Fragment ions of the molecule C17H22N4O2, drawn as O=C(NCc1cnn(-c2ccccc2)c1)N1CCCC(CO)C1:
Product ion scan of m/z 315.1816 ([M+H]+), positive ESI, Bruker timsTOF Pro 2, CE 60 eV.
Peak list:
tall (> 30 %): 77.040 [C6H5+] / 104.051 [C7H6N+] / 117.058 / 118.066 / 128.050 [C9H6N+] / 130.066 / 145.077 [C9H9N2+] / 157.077 [C10H9N2+] | medium (5–30 %): 79.056 [C6H7+] / 81.071 [C6H9+] / 91.055 / 98.097 [C6H12N+] / 103.055 / 142.053 [C9H6N2+] / 155.061 [C10H7N2+] / 156.069 [C10H8N2+]
